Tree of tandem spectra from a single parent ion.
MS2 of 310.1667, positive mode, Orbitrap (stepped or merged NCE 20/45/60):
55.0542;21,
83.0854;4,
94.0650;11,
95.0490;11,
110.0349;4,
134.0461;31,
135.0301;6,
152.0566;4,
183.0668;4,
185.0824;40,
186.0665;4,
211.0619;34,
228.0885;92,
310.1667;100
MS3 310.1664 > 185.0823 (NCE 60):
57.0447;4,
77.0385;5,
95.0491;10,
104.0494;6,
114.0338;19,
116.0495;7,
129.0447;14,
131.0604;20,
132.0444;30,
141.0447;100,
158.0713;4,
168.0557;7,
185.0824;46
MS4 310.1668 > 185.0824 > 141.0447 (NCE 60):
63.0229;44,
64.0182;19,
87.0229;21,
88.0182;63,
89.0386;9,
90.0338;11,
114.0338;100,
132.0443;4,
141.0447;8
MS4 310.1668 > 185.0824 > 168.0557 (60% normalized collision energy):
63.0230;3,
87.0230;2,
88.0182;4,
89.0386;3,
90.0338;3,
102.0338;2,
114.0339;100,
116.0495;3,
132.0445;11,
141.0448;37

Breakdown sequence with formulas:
C17H20N5O+ -(C7H11NO)-> C10H9N4+ -(CH4N2)-> C9H5N2+
C17H20N5O+ -(C7H11NO)-> C10H9N4+ -(H3N)-> C10H6N3+
{"adduct": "[M+H]+", "formula": "C17H19N5O", "smiles": "c1ccc(Oc2nc(NC3CCCCC3)c3[nH]cnc3n2)cc1"}
